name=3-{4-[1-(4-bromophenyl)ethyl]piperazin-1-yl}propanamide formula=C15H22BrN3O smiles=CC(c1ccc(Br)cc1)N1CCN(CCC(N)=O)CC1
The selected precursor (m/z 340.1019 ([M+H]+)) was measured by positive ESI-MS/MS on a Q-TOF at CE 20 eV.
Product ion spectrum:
x: [97.077, 99.092, 156.114, 158.130, 182.981, 281.065, 340.102]
abundance: [0.05, 0.58, 0.05, 1.00, 0.46, 0.23, 0.80]
label: ["C5H9N2+", "C5H11N2+", "C7H14N3O+", "C7H16N3O+", "C8H8Br+", "C13H18BrN2+", "C15H23BrN3O+"]
Ion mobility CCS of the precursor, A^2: 178.1
